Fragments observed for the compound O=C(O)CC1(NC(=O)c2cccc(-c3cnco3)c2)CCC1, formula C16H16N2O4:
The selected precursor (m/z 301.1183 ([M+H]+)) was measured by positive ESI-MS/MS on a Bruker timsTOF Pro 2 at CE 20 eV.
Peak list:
301.1190 6 C16H17N2O4+
283.1092 39 C16H15N2O3+
241.0974 48 C14H13N2O2+
190.0515 9 C10H8NO3+
189.0668 31 C10H9N2O2+
172.0403 100 C10H6NO2+
95.0499 28 C6H7O+
70.0656 4 C4H8N+
